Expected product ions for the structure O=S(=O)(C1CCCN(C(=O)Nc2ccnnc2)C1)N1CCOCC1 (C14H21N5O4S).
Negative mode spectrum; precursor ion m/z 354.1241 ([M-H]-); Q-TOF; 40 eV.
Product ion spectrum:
63.9633|3 [O2S-]  64.9710|4 [HO2S-]  94.0418|100 [C4H4N3-]  120.0201|5 [C5H2N3O-]  150.0233|72 [C4H8NO3S-]  203.0941|6 [C10H11N4O-]
